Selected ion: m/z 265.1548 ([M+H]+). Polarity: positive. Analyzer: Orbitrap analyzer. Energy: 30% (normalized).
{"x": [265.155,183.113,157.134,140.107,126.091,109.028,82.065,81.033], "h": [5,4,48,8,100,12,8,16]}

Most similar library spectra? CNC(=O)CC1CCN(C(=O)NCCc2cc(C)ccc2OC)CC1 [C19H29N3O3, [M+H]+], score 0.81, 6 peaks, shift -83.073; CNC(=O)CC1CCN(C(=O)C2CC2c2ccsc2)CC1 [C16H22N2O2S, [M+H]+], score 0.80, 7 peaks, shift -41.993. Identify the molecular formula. C14H20N2O3. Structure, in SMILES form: CNC(=O)CC1CCN(C(=O)Cc2ccoc2)CC1.
